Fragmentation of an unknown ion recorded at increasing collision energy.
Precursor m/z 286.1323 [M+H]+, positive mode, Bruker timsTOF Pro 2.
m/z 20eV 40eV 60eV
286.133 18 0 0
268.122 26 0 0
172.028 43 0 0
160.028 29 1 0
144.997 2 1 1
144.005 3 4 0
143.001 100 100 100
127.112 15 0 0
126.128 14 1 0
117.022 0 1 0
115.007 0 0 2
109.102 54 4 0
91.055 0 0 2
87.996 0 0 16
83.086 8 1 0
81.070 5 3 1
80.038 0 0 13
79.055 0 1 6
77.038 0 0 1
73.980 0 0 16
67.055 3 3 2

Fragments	268.122 C13H19ClN3O+; 172.028 C6H7ClN3O+; 160.028 C5H7ClN3O+; 143.001 C5H4ClN2O+; 127.112 C8H15O+; 126.128 C8H16N+; 109.102 C8H13+; 80.038 C4H4N2+
Formula	C13H20ClN3O2
Smiles	Cn1ncc(Cl)c1C(=O)NCC1CCOC(C)(C)C1
Name	4-chloro-N-[(2,2-dimethyloxan-4-yl)methyl]-1-methyl-1H-pyrazole-5-carboxamide
